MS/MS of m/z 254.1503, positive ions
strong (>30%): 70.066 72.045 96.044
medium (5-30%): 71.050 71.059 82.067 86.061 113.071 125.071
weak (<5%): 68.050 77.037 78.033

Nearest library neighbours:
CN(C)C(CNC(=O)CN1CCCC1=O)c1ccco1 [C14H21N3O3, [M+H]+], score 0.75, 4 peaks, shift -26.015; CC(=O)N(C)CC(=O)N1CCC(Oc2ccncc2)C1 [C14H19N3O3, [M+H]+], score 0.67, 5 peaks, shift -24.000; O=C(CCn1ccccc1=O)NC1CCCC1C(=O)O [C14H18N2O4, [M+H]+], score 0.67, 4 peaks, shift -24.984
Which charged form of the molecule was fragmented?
[M+H]+
Candidate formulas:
C12H19N3O3 (+1.5 ppm), C10H21F2N3S (+2.4 ppm), C10H24NO4P (-5.0 ppm), C11H24ClNO3 (-5.7 ppm), C12H19F4N (-9.2 ppm); 9 CHNOPSFCl formulas within 10 ppm
Molecular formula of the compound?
C12H19N3O3
What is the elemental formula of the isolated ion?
C12H20N3O3+
Product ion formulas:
125.071 C6H9N2O+; 113.071 C5H9N2O+; 96.044 C5H6NO+; 86.061 C4H8NO+; 82.067 C5H8N+; 72.045 C3H6NO+; 71.050 C4H7O+; 70.066 C4H8N+
Enter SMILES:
CCOC1CC(NC(=O)Nc2c(C)noc2C)C1
MS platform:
Bruker timsTOF Pro 2
CE:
40 eV
CCS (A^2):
159.1
